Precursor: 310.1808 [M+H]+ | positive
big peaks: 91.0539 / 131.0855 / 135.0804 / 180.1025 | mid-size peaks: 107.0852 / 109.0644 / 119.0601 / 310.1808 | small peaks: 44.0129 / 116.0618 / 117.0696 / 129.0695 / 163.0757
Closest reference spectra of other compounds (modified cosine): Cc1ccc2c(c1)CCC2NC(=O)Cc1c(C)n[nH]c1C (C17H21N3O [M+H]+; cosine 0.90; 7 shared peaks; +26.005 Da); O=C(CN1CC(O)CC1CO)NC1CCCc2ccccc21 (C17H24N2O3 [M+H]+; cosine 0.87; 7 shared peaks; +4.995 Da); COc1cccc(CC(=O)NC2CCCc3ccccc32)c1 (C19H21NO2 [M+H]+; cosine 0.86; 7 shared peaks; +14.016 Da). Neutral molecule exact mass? 309.1729. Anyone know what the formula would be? C20H23NO2. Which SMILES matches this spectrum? Cc1cccc(OC(C)C(=O)NC2CCCc3ccccc32)c1. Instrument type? Orbitrap ID-X. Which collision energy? merged NCE 15/20/60.
